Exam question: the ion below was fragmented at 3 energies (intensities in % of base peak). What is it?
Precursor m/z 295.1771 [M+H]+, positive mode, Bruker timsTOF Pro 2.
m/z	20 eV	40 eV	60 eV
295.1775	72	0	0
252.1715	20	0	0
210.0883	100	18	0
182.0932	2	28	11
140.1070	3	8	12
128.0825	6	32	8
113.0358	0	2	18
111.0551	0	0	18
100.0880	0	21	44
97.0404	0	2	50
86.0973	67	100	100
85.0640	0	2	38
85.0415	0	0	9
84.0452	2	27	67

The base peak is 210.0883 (C9H12N3O3+) when the collision energy is low and 86.0973 (C5H12N+) when it is high.
1. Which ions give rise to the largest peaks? 252.1715 C13H22N3O2+, 210.0883 C9H12N3O3+, 182.0932 C8H12N3O2+, 140.1070 C8H14NO+, 128.0825 C5H10N3O+, 111.0551 C5H7N2O+, 100.0880 C4H10N3+, 97.0404 C4H5N2O+
2. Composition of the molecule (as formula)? C14H22N4O3
3. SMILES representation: CC(C)CN1CC(C(=O)N(C)CCc2ncon2)CC1=O
